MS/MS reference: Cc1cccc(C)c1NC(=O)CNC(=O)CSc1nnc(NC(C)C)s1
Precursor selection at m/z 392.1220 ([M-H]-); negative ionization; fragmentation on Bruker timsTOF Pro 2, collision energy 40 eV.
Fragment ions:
high [>30%]: 177.1032 [C10H13N2O-], 202.0986
mid [5-30%]: 120.0819 [C8H10N-], 159.0933 [C10H11N2-], 173.0088, 175.0870 [C10H11N2O-], 194.0645, 203.0821 [C11H11N2O2-], 251.0844 [C12H15N2O2S-]
low [<5%]: 83.0605, 215.0805, 215.0864, 217.1068, 217.1107, 276.0895, 318.1392
